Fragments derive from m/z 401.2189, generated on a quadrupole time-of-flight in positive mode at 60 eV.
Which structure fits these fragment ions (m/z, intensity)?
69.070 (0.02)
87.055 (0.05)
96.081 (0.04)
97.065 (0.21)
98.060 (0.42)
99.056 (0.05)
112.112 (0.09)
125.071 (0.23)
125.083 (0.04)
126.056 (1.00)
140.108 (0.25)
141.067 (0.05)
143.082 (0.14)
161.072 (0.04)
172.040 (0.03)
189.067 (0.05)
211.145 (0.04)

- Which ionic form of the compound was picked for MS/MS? [M+H]+
- Chemical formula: C21H28N4O4
- SMILES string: CCOc1ccc(-c2noc(CCC(=O)N3CCNC(=O)C3CC(C)C)n2)cc1
